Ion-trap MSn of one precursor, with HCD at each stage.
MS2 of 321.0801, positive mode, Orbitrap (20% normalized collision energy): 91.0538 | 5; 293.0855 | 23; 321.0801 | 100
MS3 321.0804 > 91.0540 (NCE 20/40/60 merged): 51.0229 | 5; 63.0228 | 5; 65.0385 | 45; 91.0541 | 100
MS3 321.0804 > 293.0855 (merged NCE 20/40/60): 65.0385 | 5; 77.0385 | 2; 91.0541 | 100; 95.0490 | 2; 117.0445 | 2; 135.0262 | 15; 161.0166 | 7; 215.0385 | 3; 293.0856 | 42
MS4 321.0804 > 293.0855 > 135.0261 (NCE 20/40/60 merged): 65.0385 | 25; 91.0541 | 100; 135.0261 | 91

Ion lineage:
C17H13N4OS+ -(C10H6N4OS)-> C7H7+
C17H13N4OS+ -(CO)-> C16H13N4S+
How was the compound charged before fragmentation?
[M+H]+
Identify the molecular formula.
C17H12N4OS
Which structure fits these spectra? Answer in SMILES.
s1c(Cc2ccccc2)nn2c(=O)c(-c3ccccc3)nnc12
